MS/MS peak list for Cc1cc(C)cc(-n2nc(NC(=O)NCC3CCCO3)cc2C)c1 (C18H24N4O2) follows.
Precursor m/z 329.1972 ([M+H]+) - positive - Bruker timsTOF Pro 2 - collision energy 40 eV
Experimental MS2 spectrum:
large, >30%: [202.1343 [C12H16N3+] 228.1135 [C13H14N3O+]]
medium, 5-30%: [85.0644 [C5H9O+] 102.0914 [C5H12NO+] 145.0890 158.0969 159.0933 160.1082 161.1077 185.1065 [C12H13N2+] 188.0821 [C10H10N3O+]]
small, <5%: [67.0536 [C5H7+] 84.0805 [C5H10N+] 144.0806 170.0838 [C11H10N2+] 187.0863]
Ion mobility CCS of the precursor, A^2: 187.6
